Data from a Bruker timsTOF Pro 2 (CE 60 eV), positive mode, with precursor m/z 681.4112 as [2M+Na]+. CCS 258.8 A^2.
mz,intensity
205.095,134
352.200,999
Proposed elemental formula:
C19H27N3O2
Which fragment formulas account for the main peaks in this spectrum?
352.200 C19H27N3NaO2+, 205.095 C9H14N2NaO2+
What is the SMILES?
CC(=O)N1CCC(CNC(=O)N2CCC(c3ccccc3)C2)CC1
